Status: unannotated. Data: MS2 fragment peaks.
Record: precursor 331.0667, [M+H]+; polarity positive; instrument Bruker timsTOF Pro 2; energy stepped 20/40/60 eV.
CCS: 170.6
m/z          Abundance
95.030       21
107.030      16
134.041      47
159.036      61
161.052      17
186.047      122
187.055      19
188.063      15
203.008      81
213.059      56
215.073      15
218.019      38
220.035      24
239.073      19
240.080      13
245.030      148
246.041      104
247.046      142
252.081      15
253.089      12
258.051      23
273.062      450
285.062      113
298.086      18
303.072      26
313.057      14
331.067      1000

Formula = C15H11FN4O2S
Smiles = O=C1OCCC1Sc1ncnc2c1cnn2-c1ccc(F)cc1
Name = 3-{[1-(4-fluorophenyl)-1H-pyrazolo[3,4-d]pyrimidin-4-yl]sulfanyl}oxolan-2-one
